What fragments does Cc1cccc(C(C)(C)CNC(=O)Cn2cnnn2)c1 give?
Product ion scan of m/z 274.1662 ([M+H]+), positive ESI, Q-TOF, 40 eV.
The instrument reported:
72.0568[5];77.0384[5] <C6H5+>;79.0544[7] <C6H7+>;91.0547[4] <C7H7+>;100.0514[7];103.0547[5];105.0706[100];119.0861[11] <C9H11+>;133.1029[2] <C10H13+>;162.1259[2]
CCS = 167.9
